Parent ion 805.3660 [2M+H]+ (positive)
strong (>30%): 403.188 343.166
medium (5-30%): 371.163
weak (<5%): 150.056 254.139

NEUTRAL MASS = 402.1791
FORMULA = C21H26N2O6
PRECURSOR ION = C42H53N4O12+
SMILES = COC(=O)C1(NC(=O)C2CC(=O)N(c3ccc4c(c3)OCO4)C2)CCC(C)CC1
INSTRUMENT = Bruker timsTOF Pro 2
COLLISION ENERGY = 40 eV
CCS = 281.2
